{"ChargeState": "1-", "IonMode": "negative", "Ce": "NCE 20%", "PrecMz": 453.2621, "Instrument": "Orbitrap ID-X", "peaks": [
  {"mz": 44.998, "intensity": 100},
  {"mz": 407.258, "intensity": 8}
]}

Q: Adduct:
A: [M+HCOO]-
Q: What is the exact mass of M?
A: 408.2638
Q: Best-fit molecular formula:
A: C23H32N6O
Q: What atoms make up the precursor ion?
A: C24H33N6O3-
Q: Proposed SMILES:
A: CC(NC(=O)C1CCN(c2cncnc2N2CCN(C)CC2)CC1)c1ccccc1
